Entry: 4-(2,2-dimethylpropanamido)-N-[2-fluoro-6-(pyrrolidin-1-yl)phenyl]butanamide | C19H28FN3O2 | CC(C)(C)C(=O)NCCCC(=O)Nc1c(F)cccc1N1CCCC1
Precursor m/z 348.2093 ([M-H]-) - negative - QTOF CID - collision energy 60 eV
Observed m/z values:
90.0369 3
92.0503 3 C6H6N-
100.0771 100 C5H10NO-
113.0968 25 C7H13O-
115.0302 3 C7H3N2-
125.0520 14 C6H6FN2-
132.0318 5 C7H4N2O-
135.0376 91 C7H4FN2-
140.1077 37 C8H14NO-
145.0381 3
146.0491 2 C8H6N2O-
147.0577 10
149.0476 9
149.0518 2 C8H6FN2-
152.1074 8 C9H14NO-
168.1060 3 C9H13FN2-
177.0809 7
187.0896 3
201.1021 6 C12H13N2O-
227.1174 2 C14H15N2O-
